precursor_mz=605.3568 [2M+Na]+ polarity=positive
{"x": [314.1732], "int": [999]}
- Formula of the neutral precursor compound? C17H25NO3
- Fragmentation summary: 314.1732 C17H25NNaO3+
- Instrument: Bruker timsTOF Pro 2
- CE: 40 eV
- CCS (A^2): 248.0
